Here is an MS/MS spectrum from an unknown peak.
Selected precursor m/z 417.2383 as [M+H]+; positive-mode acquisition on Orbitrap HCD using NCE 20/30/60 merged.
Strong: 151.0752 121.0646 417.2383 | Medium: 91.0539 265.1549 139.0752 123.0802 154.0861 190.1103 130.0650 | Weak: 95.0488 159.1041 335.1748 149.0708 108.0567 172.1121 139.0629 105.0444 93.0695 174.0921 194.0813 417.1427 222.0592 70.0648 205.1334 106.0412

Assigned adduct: [M+H]+. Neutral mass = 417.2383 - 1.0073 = 416.2310 Da.
With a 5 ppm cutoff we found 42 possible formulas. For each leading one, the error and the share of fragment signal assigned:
C23H32N2O5 -0.2 ppm, 98%
C16H32N8O3S -1.9 ppm, 98%
C17H33N6O4P +2.2 ppm, 98%
C16H29FN8O4 +3.5 ppm, 98%
Parsimony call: C23H32N2O5 (-0.2 ppm, RDBE 9) beats C16H32N8O3S, which covers the fragments equally but needs more heteroatom kinds.
Subformula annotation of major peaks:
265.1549 C14H21N2O3+, loss of C9H12O2
151.0752 C9H11O2+, loss of C14H22N2O3
139.0752 C8H11O2+, loss of C15H22N2O3
121.0646 C8H9O+, loss of C15H24N2O4
91.0539 C7H7+, loss of C16H26N2O5; benzyl/tropylium
Structure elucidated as COc1ccc(OC)c(COCC(O)CN2CCN(c3ccccc3OC)CC2)c1; its formula is C23H32N2O5.
